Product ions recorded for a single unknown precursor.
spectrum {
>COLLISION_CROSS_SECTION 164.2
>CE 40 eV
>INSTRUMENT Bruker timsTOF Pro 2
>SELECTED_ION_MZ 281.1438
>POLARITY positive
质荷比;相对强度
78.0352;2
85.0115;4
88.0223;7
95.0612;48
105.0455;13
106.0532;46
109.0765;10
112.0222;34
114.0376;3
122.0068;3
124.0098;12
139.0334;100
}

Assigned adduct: [M+H]+. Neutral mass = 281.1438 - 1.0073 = 280.1365 Da.
The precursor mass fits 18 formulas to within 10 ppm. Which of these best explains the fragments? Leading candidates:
C13H20N4OS +2.6 ppm, 99%
C18H17FN2 -3.8 ppm, 42%
C15H18F2N2O -7.8 ppm, 42%
m/z 139.0334: C6H7N2S+ (C13H20N4OS); unassigned (C18H17FN2).
Result: C13H20N4OS explains the most MS/MS signal at +2.6 ppm, RDBE 6.
MS2 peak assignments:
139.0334 C6H7N2S+, loss of C7H14N2O
112.0222 C5H6NS+, loss of C8H15N3O
106.0532 C6H6N2+, loss of C7H15N2OS
105.0455 C6H5N2+, loss of C7H16N2OS
95.0612 C5H7N2+, loss of C8H14N2OS
ID: C1CC1NC(=O)CN1CCSCC1c1cnn(C)c1  FORMULA: C13H20N4OS
